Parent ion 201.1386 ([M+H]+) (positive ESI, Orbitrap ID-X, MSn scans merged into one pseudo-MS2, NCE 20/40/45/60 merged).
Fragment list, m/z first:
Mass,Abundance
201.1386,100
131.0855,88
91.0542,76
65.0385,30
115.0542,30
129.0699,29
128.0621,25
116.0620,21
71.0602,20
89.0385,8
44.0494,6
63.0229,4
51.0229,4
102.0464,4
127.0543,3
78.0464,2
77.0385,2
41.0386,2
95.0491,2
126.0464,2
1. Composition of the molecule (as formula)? C13H16N2
2. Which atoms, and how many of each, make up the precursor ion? C13H17N2+
3. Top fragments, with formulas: 131.0855 C10H11+, 91.0542 C7H7+, 65.0385 C5H5+
4. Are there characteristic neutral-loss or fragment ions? 91.0542 = benzyl/tropylium
5. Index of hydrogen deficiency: 7
6. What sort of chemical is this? Tetralins
7. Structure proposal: c1ccc2c(c1)CCCC2C1=NCCN1
8. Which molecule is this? Lopac-T-4264
